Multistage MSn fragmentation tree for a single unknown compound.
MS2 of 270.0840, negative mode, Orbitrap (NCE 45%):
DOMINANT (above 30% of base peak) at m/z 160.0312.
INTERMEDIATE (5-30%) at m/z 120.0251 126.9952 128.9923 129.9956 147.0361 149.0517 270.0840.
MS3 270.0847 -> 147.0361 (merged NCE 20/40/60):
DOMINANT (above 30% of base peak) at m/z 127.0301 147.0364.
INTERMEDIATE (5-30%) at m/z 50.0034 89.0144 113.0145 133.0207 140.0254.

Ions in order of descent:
C15H10F2N3- -(C7H6FN)-> C8H4FN2-
adduct	[M-H]-
formula	C15H11F2N3
smiles	Fc1ccc(CNc2ncnc3ccc(F)cc23)cc1
name	Spautin-1
